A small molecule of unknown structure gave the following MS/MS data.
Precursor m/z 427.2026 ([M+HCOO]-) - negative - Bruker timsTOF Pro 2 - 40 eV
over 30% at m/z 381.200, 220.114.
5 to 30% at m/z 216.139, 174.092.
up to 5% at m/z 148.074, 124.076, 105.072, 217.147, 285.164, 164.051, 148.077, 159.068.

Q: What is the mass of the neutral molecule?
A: 382.2057
Q: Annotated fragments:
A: 381.200 C23H26FN2O2-, 220.114 C13H15FNO-, 216.139 C14H18NO-, 174.092 C11H12NO-
Q: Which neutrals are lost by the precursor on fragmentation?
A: CH2O2 (formic acid from the adduct) to 381.200
Q: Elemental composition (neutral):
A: C23H27FN2O2
Q: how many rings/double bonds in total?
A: 11
Q: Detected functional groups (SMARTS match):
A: amide, benzene ring, piperidine, aryl fluoride
Q: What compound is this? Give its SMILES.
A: Cc1cc(C)cc(C(=O)N2CCCC(C(=O)NC(C)c3cccc(F)c3)C2)c1
Q: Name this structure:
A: 1-(3,5-dimethylbenzoyl)-N-[1-(3-fluorophenyl)ethyl]piperidine-3-carboxamide
